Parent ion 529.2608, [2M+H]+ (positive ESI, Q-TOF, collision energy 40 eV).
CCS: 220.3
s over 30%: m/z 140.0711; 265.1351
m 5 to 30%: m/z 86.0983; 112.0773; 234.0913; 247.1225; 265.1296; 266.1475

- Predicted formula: C14H17FN2O2
- Parent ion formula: C28H35F2N4O4+
- What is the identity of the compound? N-(4-fluoro-3-methylphenyl)-1-methyl-2-oxopiperidine-4-carboxamide
- Can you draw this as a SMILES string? Cc1cc(NC(=O)C2CCN(C)C(=O)C2)ccc1F
